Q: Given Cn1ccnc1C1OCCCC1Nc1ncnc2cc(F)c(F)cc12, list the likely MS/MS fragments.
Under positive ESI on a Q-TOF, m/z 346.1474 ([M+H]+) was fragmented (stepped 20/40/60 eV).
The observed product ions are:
big peaks (above 30% of base peak) at m/z 165.1029 [C9H13N2O+]; 137.0716 [C7H9N2O+]; 346.1480 [C17H18F2N5O+].
mid-size peaks (5-30%) at m/z 83.0612 [C4H7N2+]; 95.0611; 96.0688.
small peaks (below 5%) at m/z 182.0530 [C8H6F2N3+]; 123.0559 [C6H7N2O+]; 109.0404 [C5H5N2O+].
